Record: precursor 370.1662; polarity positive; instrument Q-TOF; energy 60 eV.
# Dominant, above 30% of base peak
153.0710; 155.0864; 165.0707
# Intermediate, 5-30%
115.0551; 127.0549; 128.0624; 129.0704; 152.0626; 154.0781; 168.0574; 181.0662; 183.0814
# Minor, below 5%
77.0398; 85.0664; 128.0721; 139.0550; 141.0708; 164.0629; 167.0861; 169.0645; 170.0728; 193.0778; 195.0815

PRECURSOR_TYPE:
[M+H]+
What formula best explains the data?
C21H23NO5
Compound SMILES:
O=C(O)CN(C(=O)COc1ccccc1-c1ccccc1)C1CCOCC1
